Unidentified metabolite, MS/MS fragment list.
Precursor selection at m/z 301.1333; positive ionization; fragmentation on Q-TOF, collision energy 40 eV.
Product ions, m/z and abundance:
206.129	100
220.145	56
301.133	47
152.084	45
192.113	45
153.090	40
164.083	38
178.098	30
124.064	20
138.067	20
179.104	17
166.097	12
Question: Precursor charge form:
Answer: [M+H]+
Question: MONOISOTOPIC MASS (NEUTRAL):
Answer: 300.1256
Question: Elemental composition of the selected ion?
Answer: C12H21N4O3S+
Question: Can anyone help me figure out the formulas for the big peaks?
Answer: 220.145 C12H18N3O+; 206.129 C11H16N3O+; 192.113 C10H14N3O+; 178.098 C9H12N3O+; 164.083 C8H10N3O+
Question: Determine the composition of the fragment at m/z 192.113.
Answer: C10H14N3O+
Question: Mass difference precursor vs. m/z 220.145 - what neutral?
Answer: H3NO2S
Question: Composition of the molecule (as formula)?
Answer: C12H20N4O3S
Question: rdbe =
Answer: 5
Question: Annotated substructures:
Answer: methoxy, aniline nitrogen, sulfonamide, pyrrolidine, pyrimidine
Question: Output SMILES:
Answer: COc1nc(C)cc(N2CC(C)C(CS(N)(=O)=O)C2)n1
Question: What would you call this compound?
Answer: rac-[(3R,4R)-1-(2-methoxy-6-methylpyrimidin-4-yl)-4-methylpyrrolidin-3-yl]methanesulfonamide
